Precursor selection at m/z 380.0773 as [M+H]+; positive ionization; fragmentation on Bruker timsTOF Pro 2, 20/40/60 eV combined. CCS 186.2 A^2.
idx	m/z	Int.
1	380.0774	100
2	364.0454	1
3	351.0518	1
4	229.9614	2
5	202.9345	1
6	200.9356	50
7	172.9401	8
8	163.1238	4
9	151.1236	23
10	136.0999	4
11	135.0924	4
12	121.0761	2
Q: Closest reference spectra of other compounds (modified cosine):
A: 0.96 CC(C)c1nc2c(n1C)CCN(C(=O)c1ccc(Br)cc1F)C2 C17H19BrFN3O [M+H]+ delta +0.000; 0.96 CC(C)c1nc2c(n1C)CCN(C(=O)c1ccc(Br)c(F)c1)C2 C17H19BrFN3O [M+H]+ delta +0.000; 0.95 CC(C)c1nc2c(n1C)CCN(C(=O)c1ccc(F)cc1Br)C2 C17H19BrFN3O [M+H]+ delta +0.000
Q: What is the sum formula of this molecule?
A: C17H19BrFN3O
Q: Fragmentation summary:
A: 200.9356 C7H3BrFO+, 172.9401 C6H3BrF+, 136.0999 C8H12N2+
Q: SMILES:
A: CC(C)c1nc2c(n1C)CCN(C(=O)c1cc(Br)ccc1F)C2
